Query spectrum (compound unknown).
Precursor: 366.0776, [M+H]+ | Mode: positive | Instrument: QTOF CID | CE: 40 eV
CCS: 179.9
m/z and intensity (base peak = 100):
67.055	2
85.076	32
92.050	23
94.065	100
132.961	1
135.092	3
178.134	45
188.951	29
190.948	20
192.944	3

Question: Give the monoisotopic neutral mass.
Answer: 365.0698
Question: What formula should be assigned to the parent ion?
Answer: C17H18Cl2N3O2+
Question: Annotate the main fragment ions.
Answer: 188.951 C7H3Cl2O2+, 178.134 C10H16N3+, 94.065 C6H8N+, 92.050 C6H6N+, 85.076 C4H9N2+
Question: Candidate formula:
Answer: C17H17Cl2N3O2
Question: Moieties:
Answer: amide; phenol; tertiary amine; benzene ring; pyridine; piperazine; aryl chloride
Question: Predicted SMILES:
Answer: O=C(c1c(O)cc(Cl)cc1Cl)N1CCN(Cc2cccnc2)CC1
